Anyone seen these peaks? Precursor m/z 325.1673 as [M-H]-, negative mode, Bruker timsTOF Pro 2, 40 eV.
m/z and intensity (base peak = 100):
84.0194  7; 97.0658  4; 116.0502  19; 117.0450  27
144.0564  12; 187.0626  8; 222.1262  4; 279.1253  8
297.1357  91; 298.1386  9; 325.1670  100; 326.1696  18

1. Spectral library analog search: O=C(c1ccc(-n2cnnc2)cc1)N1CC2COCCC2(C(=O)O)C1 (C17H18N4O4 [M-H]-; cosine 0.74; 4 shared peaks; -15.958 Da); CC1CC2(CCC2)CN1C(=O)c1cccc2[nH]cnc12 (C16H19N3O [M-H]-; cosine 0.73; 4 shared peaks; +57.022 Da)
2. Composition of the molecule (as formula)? C18H22N4O2
3. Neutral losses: C2H4 (ethylene) to 297.1357
4. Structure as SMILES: O=C(c1nn[nH]c1-c1ccccc1)N1CCC(O)(C2CCC2)CC1
